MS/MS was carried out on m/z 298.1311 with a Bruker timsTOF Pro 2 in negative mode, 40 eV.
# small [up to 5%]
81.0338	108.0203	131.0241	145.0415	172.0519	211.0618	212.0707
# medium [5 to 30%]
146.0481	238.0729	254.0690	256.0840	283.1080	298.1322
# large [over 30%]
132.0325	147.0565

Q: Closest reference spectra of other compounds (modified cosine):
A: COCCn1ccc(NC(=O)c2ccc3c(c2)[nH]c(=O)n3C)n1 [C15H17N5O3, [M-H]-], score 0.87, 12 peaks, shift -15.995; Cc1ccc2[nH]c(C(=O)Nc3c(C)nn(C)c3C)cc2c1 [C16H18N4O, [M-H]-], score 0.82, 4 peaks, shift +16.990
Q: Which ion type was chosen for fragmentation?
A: [M-H]-
Q: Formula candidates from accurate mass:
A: C15H17N5O2 (+0.5 ppm), C11H22FNO7 (+1.2 ppm), C9H22ClN5O4 (+7.8 ppm), C11H23ClFN3O3 (-9.4 ppm); 25 CHNOPSFCl formulas within 10 ppm
Q: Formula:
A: C15H17N5O2
Q: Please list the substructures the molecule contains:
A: amide, benzene ring, imidazole, pyrazole
Q: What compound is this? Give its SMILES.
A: CC(C)n1ccc(NC(=O)c2ccc3[nH]c(=O)n(C)c3c2)n1
